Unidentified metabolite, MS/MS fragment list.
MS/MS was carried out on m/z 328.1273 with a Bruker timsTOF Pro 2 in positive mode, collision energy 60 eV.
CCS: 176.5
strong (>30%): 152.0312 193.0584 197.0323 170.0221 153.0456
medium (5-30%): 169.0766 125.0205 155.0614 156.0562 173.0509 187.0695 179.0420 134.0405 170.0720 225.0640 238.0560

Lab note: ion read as [M+H]+, so M = 328.1273 - 1.0073 = 327.1200 Da.
Candidate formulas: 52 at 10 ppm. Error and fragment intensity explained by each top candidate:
C15H16F3N3O2 +1.7 ppm, 100%
C13H13N9O2 +2.5 ppm, 100%
C11H18N7O3P -2.6 ppm, 98%
While C15H16F3N3O2 and C13H13N9O2 explain an equal share of the peaks, the assignment goes to C15H16F3N3O2 (+1.7 ppm, RDBE 8).
Annotated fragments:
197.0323 C9H4F3N2+, loss of C6H13NO2
179.0420 C9H5F2N2+, loss of C6H12FNO2
173.0509 C10H6FN2+, loss of C5H11F2NO2
170.0221 C8H3F3N+, loss of C7H14N2O2
169.0766 C11H9N2+, loss of C4H8F3NO2
Fragment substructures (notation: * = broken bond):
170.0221 *c1ccc(C(F)(F)F)c(C#N)c1
Best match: 5-[4-(2-hydroxypropanoyl)piperazin-1-yl]-2-(trifluoromethyl)benzonitrile (C15H16F3N3O2), SMILES CC(O)C(=O)N1CCN(c2ccc(C(F)(F)F)c(C#N)c2)CC1
